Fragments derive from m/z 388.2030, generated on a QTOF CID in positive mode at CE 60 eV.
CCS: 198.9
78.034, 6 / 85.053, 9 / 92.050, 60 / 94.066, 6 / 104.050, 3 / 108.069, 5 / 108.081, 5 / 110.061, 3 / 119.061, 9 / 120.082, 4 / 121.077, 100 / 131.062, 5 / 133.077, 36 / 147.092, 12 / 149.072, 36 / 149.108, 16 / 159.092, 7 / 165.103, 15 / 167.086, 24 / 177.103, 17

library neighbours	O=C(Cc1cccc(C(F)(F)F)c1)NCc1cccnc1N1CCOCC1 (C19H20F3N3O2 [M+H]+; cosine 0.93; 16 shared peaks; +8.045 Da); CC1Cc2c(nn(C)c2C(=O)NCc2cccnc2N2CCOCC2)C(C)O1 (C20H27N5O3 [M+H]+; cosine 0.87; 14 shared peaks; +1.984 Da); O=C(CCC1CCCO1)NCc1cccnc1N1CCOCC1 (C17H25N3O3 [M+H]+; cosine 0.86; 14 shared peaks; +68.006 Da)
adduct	[M+H]+
candidate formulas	C11H24F3N9O3 (+0.8 ppm), C14H32ClFN5O2P (-2.3 ppm), C24H25N3O2 (+2.7 ppm), C14H31F2N5OS2 (+4.9 ppm), C22H24F3N3 (+9.0 ppm); 71 CHNOPSFCl formulas within 10 ppm
formula	C24H25N3O2
groups	amide; benzene ring; pyridine; morpholine
smiles	O=C(Cc1ccc(-c2ccccc2)cc1)NCc1cccnc1N1CCOCC1
